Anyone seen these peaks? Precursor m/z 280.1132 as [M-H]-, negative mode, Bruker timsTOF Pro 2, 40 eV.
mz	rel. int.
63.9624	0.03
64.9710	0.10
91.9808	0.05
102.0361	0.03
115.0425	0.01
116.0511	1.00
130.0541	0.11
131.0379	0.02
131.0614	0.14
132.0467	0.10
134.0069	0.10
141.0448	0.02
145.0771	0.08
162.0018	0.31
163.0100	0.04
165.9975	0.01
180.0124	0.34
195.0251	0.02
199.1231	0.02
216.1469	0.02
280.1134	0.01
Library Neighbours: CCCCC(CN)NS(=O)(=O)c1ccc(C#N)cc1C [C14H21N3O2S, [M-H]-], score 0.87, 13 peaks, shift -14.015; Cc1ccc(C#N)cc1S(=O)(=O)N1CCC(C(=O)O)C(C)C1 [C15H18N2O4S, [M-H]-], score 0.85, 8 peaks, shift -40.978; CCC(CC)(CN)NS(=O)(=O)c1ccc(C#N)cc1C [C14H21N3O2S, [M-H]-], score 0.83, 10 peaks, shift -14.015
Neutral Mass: 281.1198
Candidate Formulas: C13H16F5N (+0.7 ppm), C13H19N3O2S (+2.4 ppm), C8H14F3N7O (-2.5 ppm), C18H16FNO (-4.0 ppm), C15H17F2NO2 (-8.0 ppm); 20 CHNOPSFCl formulas within 10 ppm
Formula: C13H19N3O2S
Fragments: 180.0124 C8H6NO2S-, 163.0100 C8H5NOS-, 162.0018 C8H4NOS-, 134.0069 C7H4NS-, 116.0511 C8H6N-, 91.9808 CH2NO2S-, 64.9710 HO2S-, 63.9624 O2S-
Smiles: c1(S(=O)(=O)NCC(N)CCC)cc(C#N)ccc1C
